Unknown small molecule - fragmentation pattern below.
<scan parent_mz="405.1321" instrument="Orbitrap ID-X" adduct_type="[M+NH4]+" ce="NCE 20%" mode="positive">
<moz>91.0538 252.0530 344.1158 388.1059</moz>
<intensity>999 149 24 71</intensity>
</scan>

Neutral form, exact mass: 387.0986. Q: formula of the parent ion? C19H22ClN4O4+. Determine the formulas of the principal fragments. 388.1059 C19H19ClN3O4+, 252.0530 C11H11ClN3O2+, 91.0538 C7H7+. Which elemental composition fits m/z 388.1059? C19H19ClN3O4+. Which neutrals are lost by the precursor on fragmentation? H3N (ammonia from the adduct) to 388.1059. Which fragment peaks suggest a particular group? 91.0538 = benzyl/tropylium. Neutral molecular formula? C19H18ClN3O4. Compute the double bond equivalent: 12. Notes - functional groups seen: carbamate; benzene ring; pyridine; piperidine; aryl chloride. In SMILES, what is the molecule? N1(C(=O)OCc2ccccc2)CCC2(CC1)OC(=O)Nc1nc(Cl)ccc12.
